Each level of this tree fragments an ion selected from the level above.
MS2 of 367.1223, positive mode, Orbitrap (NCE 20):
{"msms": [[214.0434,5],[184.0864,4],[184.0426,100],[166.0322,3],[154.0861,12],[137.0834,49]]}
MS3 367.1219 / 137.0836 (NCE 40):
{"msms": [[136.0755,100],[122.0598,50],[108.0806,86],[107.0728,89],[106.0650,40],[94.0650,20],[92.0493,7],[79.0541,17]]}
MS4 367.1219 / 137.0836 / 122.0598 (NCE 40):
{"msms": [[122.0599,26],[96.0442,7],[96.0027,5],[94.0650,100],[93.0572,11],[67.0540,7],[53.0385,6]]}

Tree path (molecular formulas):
C19H19N4O2S+, minus C11H8N3OS gives C8H11NO+, minus CH3 gives C7H8NO+
ADDUCT	[M+H]+
FORMULA	C19H18N4O2S
CLASS	Organoheterocyclic compounds > Benzimidazoles > Sulfinylbenzimidazoles
SMILES	[S+]([O-])(Cc1nccc(OC)c1C)c1nc2ccc(-n3cccc3)cc2[nH]1
